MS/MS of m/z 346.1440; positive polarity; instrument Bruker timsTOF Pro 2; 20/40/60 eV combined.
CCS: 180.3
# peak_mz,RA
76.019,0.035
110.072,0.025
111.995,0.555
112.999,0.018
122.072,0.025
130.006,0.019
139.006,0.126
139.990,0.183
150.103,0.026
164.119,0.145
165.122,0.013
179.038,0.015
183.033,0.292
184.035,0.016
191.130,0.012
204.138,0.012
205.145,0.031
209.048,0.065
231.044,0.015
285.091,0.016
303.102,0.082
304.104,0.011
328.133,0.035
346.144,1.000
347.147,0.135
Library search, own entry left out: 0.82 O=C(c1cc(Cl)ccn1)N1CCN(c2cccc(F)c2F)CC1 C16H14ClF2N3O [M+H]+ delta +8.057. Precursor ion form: [M+H]+. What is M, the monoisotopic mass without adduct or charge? 345.1356. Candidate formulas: C17H20ClN5O (+3.1 ppm), C16H24ClNO5 (+7.0 ppm), C13H26F2NO3PS (+8.2 ppm); 65 CHNOPSFCl formulas within 10 ppm. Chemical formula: C17H20ClN5O. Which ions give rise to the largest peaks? 183.033 C8H8ClN2O+; 164.119 C9H14N3+; 139.990 C6H3ClNO+; 139.006 C6H4ClN2+; 111.995 C5H3ClN+. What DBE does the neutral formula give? 10. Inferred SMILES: CC1(c2cc(N3CCN(C(=O)c4ccc(Cl)cn4)CC3)[nH]n2)CC1.
